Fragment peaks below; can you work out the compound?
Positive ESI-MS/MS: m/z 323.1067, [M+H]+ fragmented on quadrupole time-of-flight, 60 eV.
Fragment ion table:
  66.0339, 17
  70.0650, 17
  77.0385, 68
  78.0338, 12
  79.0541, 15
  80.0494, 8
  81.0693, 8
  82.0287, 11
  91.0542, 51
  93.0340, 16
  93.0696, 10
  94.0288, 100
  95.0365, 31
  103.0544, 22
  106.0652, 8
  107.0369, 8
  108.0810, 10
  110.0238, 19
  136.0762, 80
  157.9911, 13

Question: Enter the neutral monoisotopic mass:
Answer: 322.0987
Question: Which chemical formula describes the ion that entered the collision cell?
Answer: C15H19N2O4S+
Question: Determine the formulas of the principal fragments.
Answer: 136.0762 C8H10NO+, 103.0544 C8H7+, 95.0365 C5H5NO+, 94.0288 C5H4NO+, 91.0542 C7H7+, 77.0385 C6H5+, 70.0650 C4H8N+, 66.0339 C4H4N+
Question: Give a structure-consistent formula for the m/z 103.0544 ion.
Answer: C8H7+
Question: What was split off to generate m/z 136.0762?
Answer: C7H9NO3S
Question: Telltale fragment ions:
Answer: 70.0650 = pyrrolinium (proline/pyrrolidine immonium)
Question: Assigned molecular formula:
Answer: C15H18N2O4S
Question: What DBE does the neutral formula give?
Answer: 8
Question: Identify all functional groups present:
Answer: sulfonamide, pyridine, pyrrolidine, furan
Question: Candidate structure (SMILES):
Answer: CCOc1ccc(S(=O)(=O)N2CCCC2c2ccco2)cn1
Question: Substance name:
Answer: 2-ethoxy-5-{[2-(furan-2-yl)pyrrolidin-1-yl]sulfonyl}pyridine
